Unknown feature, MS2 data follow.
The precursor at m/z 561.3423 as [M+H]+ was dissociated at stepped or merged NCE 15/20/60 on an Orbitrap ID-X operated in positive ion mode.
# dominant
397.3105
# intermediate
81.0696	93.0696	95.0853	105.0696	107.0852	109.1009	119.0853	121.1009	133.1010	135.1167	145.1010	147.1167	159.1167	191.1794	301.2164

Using [M+H]+, the arithmetic 561.3423 - 1.0073 gives 560.3350 Da for M.
Note: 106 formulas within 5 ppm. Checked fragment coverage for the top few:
C28H44F4N4O3 +0.1 ppm, 100%
C32H48O8 +0.2 ppm, 100%
C27H45N8O3P -0.4 ppm, 100%
C33H52O3S2 -1.4 ppm, 100%
Result: C32H48O8 (+0.2 ppm, RDBE 9). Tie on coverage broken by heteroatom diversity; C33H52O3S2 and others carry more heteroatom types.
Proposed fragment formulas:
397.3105 C27H41O2+, loss of C5H8O6
301.2164 C20H29O2+, loss of C12H20O6
191.1794 C14H23+, loss of C18H26O8
121.1009 C9H13+, loss of C23H36O8
95.0853 C7H11+, loss of C25H38O8
With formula C32H48O8, the structure that explains the spectrum is CC(=O)OC1CC2C3(C)CCC(OC(=O)CC(=O)O)C(C)(C)C3CCC2(C)C2(C)CCC(C3(C)CCC(=O)O3)C12.
State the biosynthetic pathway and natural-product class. Terpenoids; Triterpenoids
